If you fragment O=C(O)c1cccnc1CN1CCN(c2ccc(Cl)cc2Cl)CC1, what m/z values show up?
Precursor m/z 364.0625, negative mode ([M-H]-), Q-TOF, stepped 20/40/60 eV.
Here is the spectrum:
mass = { 92.0486, 133.0762, 159.9730, 185.9878, 259.1055, 320.0609, 320.0733, 364.0613 };
relInt = { 5, 7, 30, 4, 5, 4, 12, 100 };
CCS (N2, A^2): 194.7
